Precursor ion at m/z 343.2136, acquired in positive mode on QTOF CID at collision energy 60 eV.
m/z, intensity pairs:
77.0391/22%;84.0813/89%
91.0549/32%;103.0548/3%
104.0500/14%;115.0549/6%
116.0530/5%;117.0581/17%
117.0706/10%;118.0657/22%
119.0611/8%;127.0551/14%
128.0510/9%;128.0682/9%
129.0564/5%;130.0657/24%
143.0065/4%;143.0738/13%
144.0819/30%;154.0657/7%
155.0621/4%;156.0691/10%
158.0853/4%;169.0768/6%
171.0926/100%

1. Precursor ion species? [M+H]+
2. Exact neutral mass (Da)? 342.2056
3. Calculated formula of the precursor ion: C19H27N4O2+
4. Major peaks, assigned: 171.0926 C11H11N2+; 156.0691 C10H8N2+; 128.0510 C9H6N+; 119.0611 C7H7N2+; 118.0657 C8H8N+; 104.0500 C7H6N+; 84.0813 C5H10N+; 77.0391 C6H5+
5. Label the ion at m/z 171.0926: C11H11N2+
6. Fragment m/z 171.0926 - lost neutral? C8H16N2O2
7. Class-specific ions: 84.0813 = tetrahydropyridinium (piperidine type); 77.0391 = phenyl
8. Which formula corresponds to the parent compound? C19H26N4O2
9. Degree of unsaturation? 9
10. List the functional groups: urea, benzene ring, piperidine, pyrazole
11. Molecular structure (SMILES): CCOC1CCCN(C(=O)NCCc2ccn(-c3ccccc3)n2)C1
12. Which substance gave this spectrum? 3-ethoxy-N-[2-(1-phenyl-1H-pyrazol-3-yl)ethyl]piperidine-1-carboxamide
